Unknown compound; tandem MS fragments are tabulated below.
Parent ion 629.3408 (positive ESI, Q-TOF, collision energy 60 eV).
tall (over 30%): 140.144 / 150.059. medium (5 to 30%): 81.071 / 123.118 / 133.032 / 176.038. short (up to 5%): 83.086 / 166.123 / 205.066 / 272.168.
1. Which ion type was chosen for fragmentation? [2M+H]+
2. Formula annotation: C15H26N2O3S
3. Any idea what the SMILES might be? C1(C2CCCCC2)CC1NC(=O)NCC1CCCS1(=O)=O
